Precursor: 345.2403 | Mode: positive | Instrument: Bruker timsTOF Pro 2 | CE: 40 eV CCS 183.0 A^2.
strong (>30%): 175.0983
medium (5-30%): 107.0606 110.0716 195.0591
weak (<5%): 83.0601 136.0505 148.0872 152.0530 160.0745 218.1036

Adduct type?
[M+H]+
Candidate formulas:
C18H28N6O (+1.6 ppm), C15H29FN6O2 (-1.7 ppm), C22H32O3 (-6.2 ppm); 18 CHNOPSFCl formulas within 10 ppm
Neutral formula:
C18H28N6O
Determine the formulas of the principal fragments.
218.1036 C10H12N5O+, 175.0983 C9H11N4+, 110.0716 C5H8N3+, 107.0606 C6H7N2+, 83.0601 C4H7N2+
Structure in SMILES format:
Cn1ccnc1C(NC(=O)NC1(C)C(C)(C)C1(C)C)c1nccn1C
